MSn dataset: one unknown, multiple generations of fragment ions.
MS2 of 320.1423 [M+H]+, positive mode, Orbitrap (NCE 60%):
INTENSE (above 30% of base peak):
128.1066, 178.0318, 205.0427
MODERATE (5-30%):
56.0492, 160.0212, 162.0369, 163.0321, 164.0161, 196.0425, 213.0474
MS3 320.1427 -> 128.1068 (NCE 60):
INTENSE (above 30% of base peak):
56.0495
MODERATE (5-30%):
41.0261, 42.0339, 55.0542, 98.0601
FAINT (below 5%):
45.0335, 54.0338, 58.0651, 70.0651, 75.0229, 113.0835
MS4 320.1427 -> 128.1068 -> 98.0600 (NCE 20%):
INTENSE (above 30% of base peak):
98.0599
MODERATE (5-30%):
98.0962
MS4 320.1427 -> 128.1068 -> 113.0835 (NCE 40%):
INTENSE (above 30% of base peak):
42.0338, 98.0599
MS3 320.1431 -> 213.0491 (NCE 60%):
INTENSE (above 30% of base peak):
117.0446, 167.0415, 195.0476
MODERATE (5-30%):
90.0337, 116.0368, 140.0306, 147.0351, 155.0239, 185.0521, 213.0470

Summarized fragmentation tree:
C16H22N3O2S+ -(C9H8N2OS)-> C7H14NO+ -(C2H6)-> C5H8NO+
C16H22N3O2S+ -(C9H8N2OS)-> C7H14NO+ -(CH3)-> C6H11NO+
What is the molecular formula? C16H21N3O2S
Compound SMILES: C1(C)C(C)OCCN1Cc1nc2sc3c(c2c(=O)[nH]1)CCC3
